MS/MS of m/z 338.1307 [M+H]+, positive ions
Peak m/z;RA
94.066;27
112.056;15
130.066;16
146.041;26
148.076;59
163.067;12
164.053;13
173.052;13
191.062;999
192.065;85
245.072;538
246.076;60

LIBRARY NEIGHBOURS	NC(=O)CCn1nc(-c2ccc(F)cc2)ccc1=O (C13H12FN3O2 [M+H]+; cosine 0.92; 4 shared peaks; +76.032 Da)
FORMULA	C19H16FN3O2
FRAGMENTS	245.072 C13H10FN2O2+, 191.062 C10H8FN2O+
SMILES	O=C(CCn1nc(-c2ccc(F)cc2)ccc1=O)Nc1ccccc1
INSTRUMENT	Bruker timsTOF Pro 2
COLLISION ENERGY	stepped 20/40/60 eV
CCS	183.1
